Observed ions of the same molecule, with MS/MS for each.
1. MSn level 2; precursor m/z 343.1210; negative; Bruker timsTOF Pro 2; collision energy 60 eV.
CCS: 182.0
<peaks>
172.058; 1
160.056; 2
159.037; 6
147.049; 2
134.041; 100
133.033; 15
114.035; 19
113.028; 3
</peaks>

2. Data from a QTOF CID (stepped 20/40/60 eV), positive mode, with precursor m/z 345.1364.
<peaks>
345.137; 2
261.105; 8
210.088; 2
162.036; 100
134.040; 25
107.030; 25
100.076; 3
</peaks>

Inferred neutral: 344.1283 from 343.1210 as [M-H]-, 344.1291 from 345.1364 as [M+H]+
Neutral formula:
C17H17FN4O3
Which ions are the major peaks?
from the [M+H]+ precursor, 261.105 C14H14FN2O2+; 162.036 C9H5FNO+; 134.040 C8H5FN+; 100.076 C5H10NO+
Can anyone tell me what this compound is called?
4-fluoro-2-[(2R,3S)-2-methyl-3-(3-methyl-1,2,4-oxadiazol-5-yl)morpholine-4-carbonyl]-1H-indole
Best-matching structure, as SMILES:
Cc1noc(C2C(C)OCCN2C(=O)c2cc3c(F)cccc3[nH]2)n1
